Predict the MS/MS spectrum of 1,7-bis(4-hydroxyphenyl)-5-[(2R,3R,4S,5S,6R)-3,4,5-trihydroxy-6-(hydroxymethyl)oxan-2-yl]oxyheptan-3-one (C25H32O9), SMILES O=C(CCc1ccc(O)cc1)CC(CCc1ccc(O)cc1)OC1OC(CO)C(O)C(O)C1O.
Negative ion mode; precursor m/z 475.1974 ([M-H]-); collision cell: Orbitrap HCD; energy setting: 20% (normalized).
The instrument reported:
59.0137 18 C2H3O2-
71.0138 11 C3H3O2-
89.0243 29 C3H5O3-
101.0244 10 C4H5O3-
113.0244 8 C5H5O3-
119.0350 12 C4H7O4-
131.0349 3 C5H7O4-
143.0349 5 C6H7O4-
161.0454 4 C6H9O5-
179.0559 12 C6H11O6-
189.0918 26 C12H13O2-
295.1323 100
325.1063 2
